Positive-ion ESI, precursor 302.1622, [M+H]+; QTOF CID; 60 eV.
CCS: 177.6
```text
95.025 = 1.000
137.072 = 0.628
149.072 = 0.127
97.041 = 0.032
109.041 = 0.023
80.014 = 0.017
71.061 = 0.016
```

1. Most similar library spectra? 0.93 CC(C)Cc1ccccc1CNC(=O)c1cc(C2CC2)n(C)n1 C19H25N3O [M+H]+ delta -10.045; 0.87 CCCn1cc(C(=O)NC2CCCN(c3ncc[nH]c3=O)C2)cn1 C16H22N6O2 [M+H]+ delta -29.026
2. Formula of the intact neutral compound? C15H19N5O2
3. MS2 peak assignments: 149.072 C8H9N2O+, 137.072 C7H9N2O+, 97.041 C4H5N2O+, 95.025 C4H3N2O+
4. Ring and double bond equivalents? 9
5. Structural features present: amide; pyrazole
6. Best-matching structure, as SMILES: O=C(NCc1cc2n(n1)CCCO2)c1cnn(C2CCC2)c1
